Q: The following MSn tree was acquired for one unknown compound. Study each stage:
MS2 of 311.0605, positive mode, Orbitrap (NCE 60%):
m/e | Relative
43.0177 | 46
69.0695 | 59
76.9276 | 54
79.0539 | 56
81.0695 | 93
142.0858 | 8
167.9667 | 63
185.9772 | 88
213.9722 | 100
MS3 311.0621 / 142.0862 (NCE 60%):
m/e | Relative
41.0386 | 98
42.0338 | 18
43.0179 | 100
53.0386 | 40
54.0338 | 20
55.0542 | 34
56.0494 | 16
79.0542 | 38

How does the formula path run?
C14H16ClN2O2S+, minus C7H4ClNS gives C7H12NO2+
Adduct	[M+H]+
Formula	C14H15ClN2O2S
Smiles	O=C(c1nc2cc(Cl)ccc2s1)N1CCC(CO)CC1
